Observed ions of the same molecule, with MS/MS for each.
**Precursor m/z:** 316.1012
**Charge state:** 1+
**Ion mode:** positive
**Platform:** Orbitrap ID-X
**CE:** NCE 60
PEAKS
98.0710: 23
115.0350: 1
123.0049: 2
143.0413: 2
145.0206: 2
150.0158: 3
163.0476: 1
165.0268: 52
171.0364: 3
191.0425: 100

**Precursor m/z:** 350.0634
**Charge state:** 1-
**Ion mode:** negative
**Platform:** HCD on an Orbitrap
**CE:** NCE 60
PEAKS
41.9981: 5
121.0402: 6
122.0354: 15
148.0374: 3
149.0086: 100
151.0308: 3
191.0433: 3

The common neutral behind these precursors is 315.0939 from 316.1012 as [M+H]+, 315.0940 from 350.0634 as [M+Cl]-.
Formula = C12H12F3N5O2
Fragments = from the [M+H]+ precursor, 191.0425 C7H6F3N2O+; 165.0268 C5H4F3N2O+; 98.0710 C4H8N3+
Smiles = Cc1cc(NC(=O)C(C)n2nc(C(F)(F)F)ccc2=O)n[nH]1
